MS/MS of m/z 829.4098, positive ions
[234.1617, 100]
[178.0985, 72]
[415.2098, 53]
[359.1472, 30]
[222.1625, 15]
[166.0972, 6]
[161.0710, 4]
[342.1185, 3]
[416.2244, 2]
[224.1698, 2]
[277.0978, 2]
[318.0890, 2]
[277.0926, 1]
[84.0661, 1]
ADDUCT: [2M+H]+
FORMULA: C20H26N6O4
FRAGMENTS: 234.1617 C13H20N3O+; 178.0985 C9H12N3O+; 166.0972 C8H12N3O+; 161.0710 C9H9N2O+
SMILES: Cc1ncc([N+](=O)[O-])cc1C(=O)NCC1CC(=O)N(C(C)(C)C)C1c1cnn(C)c1
INSTRUMENT: Bruker timsTOF Pro 2
COLLISION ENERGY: 40 eV
CCS: 284.1
